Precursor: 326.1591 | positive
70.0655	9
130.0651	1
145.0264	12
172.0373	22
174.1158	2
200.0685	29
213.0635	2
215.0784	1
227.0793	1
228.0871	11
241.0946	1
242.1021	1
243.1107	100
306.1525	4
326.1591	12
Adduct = [M+H]+
Formula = C15H18F3N5
Precursor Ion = C15H19F3N5+
Name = 1-[(4-methyl-4H-1,2,4-triazol-3-yl)methyl]-4-[4-(trifluoromethyl)phenyl]piperazine
Smiles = Cn1cnnc1CN1CCN(c2ccc(C(F)(F)F)cc2)CC1
Instrument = Bruker timsTOF Pro 2
Collision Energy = 20/40/60 eV combined
Ccs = 170.9
